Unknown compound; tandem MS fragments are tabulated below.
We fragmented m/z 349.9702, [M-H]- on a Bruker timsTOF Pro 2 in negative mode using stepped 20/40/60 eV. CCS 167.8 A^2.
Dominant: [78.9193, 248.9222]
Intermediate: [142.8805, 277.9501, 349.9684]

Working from [M-H]-: M = 349.9702 + 1.0073 = 350.9775 Da.
Elemental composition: C11H14BrNO5S, -0.4 ppm, RDBE 5.
Formulas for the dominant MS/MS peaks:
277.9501 C8H9BrNO3S-, loss of C3H4O2
248.9222 C7H6BrO3S-, loss of C4H7NO2
78.9193 Br-, loss of C11H13NO5S; bromide
These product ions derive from COc1ccc(S(=O)(=O)N(C)C(C)C(=O)O)c(Br)c1, molecular formula C11H14BrNO5S.
